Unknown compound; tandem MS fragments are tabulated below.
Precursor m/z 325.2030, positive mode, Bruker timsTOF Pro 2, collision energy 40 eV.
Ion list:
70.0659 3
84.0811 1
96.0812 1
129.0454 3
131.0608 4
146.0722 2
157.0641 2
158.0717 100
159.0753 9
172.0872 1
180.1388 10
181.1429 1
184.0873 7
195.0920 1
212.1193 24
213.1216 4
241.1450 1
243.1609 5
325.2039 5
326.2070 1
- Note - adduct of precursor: [M+H]+
- Chemical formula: C19H24N4O
- Output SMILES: C=CCCC(=O)N(C)C1CCN(c2ncnc3ccccc23)CC1
